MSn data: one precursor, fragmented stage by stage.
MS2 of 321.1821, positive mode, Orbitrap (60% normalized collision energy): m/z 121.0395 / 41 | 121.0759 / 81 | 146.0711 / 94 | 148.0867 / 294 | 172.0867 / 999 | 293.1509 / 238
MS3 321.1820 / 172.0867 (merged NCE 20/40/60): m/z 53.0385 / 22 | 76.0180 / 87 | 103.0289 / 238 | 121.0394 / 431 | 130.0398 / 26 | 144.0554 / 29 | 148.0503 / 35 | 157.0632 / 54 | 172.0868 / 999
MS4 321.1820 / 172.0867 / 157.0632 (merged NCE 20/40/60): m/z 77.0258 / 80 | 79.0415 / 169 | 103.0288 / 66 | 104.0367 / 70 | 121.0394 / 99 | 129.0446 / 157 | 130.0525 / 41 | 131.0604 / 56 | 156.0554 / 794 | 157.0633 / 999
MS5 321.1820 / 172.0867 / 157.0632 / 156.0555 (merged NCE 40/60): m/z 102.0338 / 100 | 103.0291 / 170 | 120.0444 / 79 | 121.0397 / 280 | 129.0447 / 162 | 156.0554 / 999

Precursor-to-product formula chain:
C18H21N6+, minus C8H11N3 gives C10H10N3+, minus CH3 gives C9H7N3+, minus H gives C9H6N3+
{"adduct": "[M+H]+", "formula": "C18H20N6", "smiles": "c1(N2CCN(c3cccc(C#N)n3)CC2)cc(C2CCC2)ncn1"}
